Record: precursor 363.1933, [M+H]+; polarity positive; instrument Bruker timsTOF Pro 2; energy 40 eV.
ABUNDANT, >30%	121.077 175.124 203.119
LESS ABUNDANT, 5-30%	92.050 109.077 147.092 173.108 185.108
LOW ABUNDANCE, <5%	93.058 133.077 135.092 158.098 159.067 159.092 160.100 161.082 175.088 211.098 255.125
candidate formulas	C13H28F2N2O7 (-1.2 ppm), C20H22N6O (+1.4 ppm), C16H30N2O5S (-4.2 ppm), C19H26N2O5 (+5.1 ppm), C15H28FN4O3P (-6.3 ppm); 58 CHNOPSFCl formulas within 10 ppm
formula	C20H22N6O
fragments	203.119 C12H15N2O+, 185.108 C12H13N2+, 175.124 C11H15N2+, 173.108 C11H13N2+, 147.092 C9H11N2+, 121.077 C7H9N2+, 109.077 C6H9N2+, 92.050 C6H6N+
groups	amide, benzene ring, pyridine, piperidine
smiles	C1(C(=O)Nc2ccc(-c3nnc[nH]3)cc2)CCN(c2ccc(C)cn2)CC1
